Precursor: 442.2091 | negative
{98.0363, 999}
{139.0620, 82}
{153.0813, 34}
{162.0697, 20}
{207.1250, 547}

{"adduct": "[M+HCOO]-", "candidate_formulas": "C21H27N5O3 (-1.2 ppm), C18H33F2NO4S (+2.7 ppm), C18H37Cl2N3S (+6.0 ppm); 54 CHNOPSFCl formulas within 10 ppm", "formula": "C21H27N5O3", "fragments": "207.1250 C10H15N4O-, 139.0620 C5H7N4O-, 98.0363 C3H4N3O-", "smiles": "Cn1c(C2C(C3CC3)CCN2C(=O)NCc2cccc3c2CCOC3)n[nH]c1=O", "instrument": "Bruker timsTOF Pro 2", "collision_energy": "60 eV", "ccs": "199.0"}
